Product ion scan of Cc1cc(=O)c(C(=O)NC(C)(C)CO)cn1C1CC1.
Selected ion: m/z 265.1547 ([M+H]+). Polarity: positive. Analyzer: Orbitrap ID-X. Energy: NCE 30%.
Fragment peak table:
<mz_values>72.0807 175.0867 176.0708 193.0972 194.0812 247.1443</mz_values>
<intensity_values>2 18 8 30 100 6</intensity_values>
<annotation>"C4H10N+" "C10H11N2O+" "C10H10NO2+" "C10H13N2O2+" "C10H12NO3+" "C14H19N2O2+"</annotation>
